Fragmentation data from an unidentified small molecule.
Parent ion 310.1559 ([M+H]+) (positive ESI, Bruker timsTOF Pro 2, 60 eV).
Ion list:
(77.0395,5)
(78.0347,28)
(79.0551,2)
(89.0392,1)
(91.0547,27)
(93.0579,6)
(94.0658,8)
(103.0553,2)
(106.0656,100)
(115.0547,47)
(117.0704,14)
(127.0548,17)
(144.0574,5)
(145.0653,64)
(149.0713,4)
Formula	C18H19N3O2
Smiles	Cc1c(CNC(=O)NCCc2ccccn2)oc2ccccc12
